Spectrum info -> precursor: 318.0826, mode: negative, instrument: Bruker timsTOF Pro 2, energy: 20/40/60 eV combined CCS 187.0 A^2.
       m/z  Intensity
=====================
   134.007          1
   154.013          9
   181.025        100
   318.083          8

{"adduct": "[M-H]-", "formula": "C14H14FN5OS", "rdbe": "10", "smiles": "Cc1cc2sc(NC(=O)NCc3ccnn3C)nc2cc1F"}
